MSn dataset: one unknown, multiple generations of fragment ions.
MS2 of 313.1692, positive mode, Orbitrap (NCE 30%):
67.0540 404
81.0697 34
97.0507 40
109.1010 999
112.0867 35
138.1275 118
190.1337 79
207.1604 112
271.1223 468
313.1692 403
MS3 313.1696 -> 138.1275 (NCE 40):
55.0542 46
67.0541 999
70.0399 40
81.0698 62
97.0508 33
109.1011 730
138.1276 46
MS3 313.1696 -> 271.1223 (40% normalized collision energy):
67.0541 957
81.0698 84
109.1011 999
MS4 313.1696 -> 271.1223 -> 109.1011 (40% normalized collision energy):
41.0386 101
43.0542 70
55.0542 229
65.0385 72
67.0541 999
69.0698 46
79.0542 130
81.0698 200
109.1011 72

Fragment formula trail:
C14H25N4O2S+ -(C3H6)-> C11H19N4O2S+ -(C3H6N4O2S)-> C8H13+
Q: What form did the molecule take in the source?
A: [M+H]+
Q: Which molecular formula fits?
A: C14H24N4O2S
Q: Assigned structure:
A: C1CC2CCC1(CS(=O)(=O)NCc1ncnn1C(C)C)C2
